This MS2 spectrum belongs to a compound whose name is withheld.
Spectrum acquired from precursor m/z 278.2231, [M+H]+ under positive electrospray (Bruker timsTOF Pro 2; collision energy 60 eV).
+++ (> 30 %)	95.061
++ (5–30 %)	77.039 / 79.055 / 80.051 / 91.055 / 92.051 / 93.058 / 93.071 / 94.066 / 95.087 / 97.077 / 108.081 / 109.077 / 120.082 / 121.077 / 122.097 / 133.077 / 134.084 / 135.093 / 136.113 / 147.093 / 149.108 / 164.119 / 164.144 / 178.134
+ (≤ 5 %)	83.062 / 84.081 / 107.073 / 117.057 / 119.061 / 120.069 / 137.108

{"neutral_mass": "277.2154", "fragments": "136.113 C9H14N+; 95.061 C5H7N2+; 94.066 C6H8N+", "formula": "C16H27N3O", "groups": "alcohol; tertiary amine; piperidine; pyrazole", "smiles": "Cc1cc(C2CCCN(CC3(O)CCCCC3)C2)n[nH]1", "name": "1-{[3-(5-methyl-1H-pyrazol-3-yl)piperidin-1-yl]methyl}cyclohexan-1-ol"}
